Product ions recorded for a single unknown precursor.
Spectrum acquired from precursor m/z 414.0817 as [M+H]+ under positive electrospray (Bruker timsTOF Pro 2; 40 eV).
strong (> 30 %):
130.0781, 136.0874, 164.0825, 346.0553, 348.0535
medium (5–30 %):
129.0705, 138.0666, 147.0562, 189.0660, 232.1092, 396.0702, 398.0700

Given [M+H]+, one obtains M = 414.0817 - 1.0073 = 413.0744 Da.
Elemental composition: C20H20BrN3O2, +1.3 ppm, RDBE 12.
Can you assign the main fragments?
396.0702 C20H19BrN3O+, loss of water (H2O)
346.0553 C16H17BrN3O+, loss of C4H4O
189.0660 C10H9N2O2+, loss of C10H12BrN
164.0825 C8H10N3O+, loss of C12H11BrO
147.0562 C8H7N2O+, loss of C12H14BrNO
138.0666 C6H8N3O+, loss of C14H13BrO
136.0874 C7H10N3+, loss of C13H11BrO2
130.0781 C10H10+, loss of C10H11BrN3O2
129.0705 C10H9+, loss of C10H12BrN3O2
Each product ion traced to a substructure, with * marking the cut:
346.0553 *Nc1cc(C(=O)NC2CC(c3ccc(Br)cc3)C2)ccn1
189.0660 *C(=O)c1ccnc(NC(=O)C2CC2)c1
138.0666 *NC(=O)c1ccnc(N*)c1
130.0781 *c1ccc(C2CC(*)C2)cc1
Note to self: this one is O=C(NC1CC(c2ccc(Br)cc2)C1)c1ccnc(NC(=O)C2CC2)c1, C20H20BrN3O2.
Mirror-image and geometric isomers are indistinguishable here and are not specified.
